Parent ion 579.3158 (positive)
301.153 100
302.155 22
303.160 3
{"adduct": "[2M+Na]+", "formula": "C15H22N2O3", "fragments": "301.153 C15H22N2NaO3+", "instrument": "Bruker timsTOF Pro 2", "collision_energy": "20 eV", "ccs": "239.6"}
